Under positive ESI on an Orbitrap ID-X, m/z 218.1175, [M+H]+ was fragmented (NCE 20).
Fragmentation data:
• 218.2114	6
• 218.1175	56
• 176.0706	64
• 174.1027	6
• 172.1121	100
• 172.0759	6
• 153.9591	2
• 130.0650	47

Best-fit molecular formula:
C13H15NO2
Inferred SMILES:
CC(C)n1cc(CC(=O)O)c2ccccc21
